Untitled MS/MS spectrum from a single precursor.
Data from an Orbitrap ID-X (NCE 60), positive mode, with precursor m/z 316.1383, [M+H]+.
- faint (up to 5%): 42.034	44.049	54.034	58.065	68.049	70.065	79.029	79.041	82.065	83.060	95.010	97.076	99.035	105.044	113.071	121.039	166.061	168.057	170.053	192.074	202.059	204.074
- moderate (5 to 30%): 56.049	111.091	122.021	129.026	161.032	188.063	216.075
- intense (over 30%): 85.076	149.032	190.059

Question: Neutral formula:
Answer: C13H16F3N5O
Question: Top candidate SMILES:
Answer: n1c(N2CC(N3CCNC(=O)C3)C2)cc(C(F)(F)F)nc1C
